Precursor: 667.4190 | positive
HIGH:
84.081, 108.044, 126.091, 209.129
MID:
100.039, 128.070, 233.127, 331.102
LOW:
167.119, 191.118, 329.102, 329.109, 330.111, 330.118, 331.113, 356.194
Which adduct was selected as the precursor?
[2M+H]+
What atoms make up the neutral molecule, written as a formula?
C18H27N3O3
Precursor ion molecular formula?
C36H55N6O6+
Identify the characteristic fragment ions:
84.081 = tetrahydropyridinium (piperidine type)
What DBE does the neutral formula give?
7
Report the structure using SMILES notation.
COC1CCN(C(=O)c2ccc(C3CCCCN3C(C)=O)n2C)C1
MS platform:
Bruker timsTOF Pro 2
Which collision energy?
60 eV
Collision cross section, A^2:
254.6
